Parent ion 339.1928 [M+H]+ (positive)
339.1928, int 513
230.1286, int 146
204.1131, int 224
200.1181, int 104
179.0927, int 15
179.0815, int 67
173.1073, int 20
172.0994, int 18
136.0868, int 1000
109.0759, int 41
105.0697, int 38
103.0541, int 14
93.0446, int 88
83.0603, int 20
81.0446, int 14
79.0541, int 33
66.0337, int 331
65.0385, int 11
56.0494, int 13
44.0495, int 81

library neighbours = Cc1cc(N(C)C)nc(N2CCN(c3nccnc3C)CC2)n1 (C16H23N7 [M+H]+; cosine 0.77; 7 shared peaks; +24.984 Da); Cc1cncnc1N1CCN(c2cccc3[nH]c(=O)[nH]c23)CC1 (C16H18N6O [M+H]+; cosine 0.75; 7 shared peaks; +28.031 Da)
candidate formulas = C18H22N6O (0.0 ppm), C20H25F3O (-0.7 ppm), C10H26N8O3S (+2.0 ppm); 20 CHNOPSFCl formulas within 5 ppm
formula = C18H22N6O
precursor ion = C18H23N6O+
fragments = 230.1286 C13H16N3O+, 204.1131 C11H14N3O+, 200.1181 C12H14N3+, 136.0868 C7H10N3+, 66.0337 C4H4N+
smiles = Cc1cncnc1N1CCN(C(=O)c2cc3c(nn2)CCCC3)CC1
instrument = Orbitrap ID-X, MSn scans merged into one pseudo-MS2
collision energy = NCE 20/40/45/60 merged
